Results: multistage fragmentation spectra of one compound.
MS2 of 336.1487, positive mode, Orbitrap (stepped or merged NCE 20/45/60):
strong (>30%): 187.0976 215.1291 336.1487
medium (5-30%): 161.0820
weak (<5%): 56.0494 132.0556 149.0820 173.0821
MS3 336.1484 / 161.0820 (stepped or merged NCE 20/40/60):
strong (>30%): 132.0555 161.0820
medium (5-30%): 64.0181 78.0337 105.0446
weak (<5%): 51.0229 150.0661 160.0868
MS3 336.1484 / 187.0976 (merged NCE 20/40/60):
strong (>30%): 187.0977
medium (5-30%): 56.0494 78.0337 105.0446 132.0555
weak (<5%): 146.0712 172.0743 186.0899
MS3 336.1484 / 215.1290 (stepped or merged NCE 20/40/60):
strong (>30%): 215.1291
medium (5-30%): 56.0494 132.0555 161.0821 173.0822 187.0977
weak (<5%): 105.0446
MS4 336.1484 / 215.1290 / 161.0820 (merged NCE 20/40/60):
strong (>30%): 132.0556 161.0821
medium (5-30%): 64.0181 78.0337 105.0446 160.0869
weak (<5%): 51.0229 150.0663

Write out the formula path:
C15H22N5O2S+, minus C7H13NO2S gives C8H9N4+
C15H22N5O2S+, minus C5H11NO2S gives C10H11N4+
C15H22N5O2S+, minus C3H7NO2S gives C12H15N4+, minus C4H6 gives C8H9N4+
{"adduct": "[M+H]+", "formula": "C15H21N5O2S", "smiles": "Cn1ccc2c(N3CCCC(NS(=O)(=O)C4CC4)C3)ncnc21"}
